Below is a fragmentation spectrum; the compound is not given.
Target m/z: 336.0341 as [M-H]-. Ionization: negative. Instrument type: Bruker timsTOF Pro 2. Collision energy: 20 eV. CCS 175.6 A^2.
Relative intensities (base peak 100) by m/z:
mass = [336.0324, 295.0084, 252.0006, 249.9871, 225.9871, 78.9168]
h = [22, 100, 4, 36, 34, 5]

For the [M-H]- case the neutral comes to 336.0341 + 1.0073 = 337.0414 Da.
Allowing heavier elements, C14H16BrN3O2 fits at -3.6 ppm (RDBE 8).
Given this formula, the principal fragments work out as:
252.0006 C11H11BrNO-, loss of C3H4N2O
225.9871 C9H9BrNO-, loss of C5H6N2O
What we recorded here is 4-bromo-2,5-dimethyl-N-[1-(3-methyl-1,2,4-oxadiazol-5-yl)ethyl]benzamide, with formula C14H16BrN3O2 and SMILES Cc1noc(C(C)NC(=O)c2cc(C)c(Br)cc2C)n1.
